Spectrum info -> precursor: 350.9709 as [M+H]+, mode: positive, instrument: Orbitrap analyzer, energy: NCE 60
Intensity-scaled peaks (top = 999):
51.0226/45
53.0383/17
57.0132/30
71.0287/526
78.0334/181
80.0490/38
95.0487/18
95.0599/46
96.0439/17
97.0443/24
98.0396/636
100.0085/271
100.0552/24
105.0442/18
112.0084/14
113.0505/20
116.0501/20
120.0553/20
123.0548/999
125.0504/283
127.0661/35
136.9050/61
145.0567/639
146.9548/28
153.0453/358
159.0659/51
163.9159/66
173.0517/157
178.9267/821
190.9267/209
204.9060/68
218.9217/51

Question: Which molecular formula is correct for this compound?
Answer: C10H9BrF2N4OS
Question: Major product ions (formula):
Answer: 178.9267 C3H4BrN2S+; 145.0567 C6H7F2N2+; 123.0548 C6H7N2O+
Question: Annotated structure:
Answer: Cc1cc(C(F)F)nn1CC(=O)Nc1ncc(Br)s1
